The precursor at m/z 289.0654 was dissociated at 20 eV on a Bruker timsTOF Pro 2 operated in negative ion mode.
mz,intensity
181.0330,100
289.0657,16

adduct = [M-H]-
formula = C14H14N2O3S
smiles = c1(S(=O)(=O)Nc2cccnc2O)ccc2c(c1)CCC2
